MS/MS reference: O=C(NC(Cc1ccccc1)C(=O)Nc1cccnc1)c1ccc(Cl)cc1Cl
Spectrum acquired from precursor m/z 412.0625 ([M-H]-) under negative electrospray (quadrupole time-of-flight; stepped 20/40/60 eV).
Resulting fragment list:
# high (>30%)
223.088; 412.063
# mid (5-30%)
93.047; 175.039; 266.094; 318.010
# low (<5%)
146.035; 164.998; 182.964; 238.098
CCS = 196.7
